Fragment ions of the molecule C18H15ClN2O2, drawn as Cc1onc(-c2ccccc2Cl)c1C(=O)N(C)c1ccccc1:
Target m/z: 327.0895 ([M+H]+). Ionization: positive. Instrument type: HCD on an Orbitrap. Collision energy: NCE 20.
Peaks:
327.089, 100 = C18H16ClN2O2+
178.005, 73 = C9H5ClNO+
220.016, 21 = C11H7ClNO2+
134.060, 4 = C8H8NO+
238.026, 4
